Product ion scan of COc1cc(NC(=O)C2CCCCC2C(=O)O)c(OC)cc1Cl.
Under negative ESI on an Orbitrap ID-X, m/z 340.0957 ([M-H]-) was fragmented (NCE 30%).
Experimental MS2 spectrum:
109.0652 (77), 153.0549 (999), 155.9851 (28), 171.0084 (530), 186.0318 (481), 322.0841 (51), 340.0946 (37)
